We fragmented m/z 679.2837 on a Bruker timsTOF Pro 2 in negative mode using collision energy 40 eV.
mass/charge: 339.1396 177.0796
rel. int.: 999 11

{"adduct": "[2M-H]-", "formula": "C16H24N2O4S"}
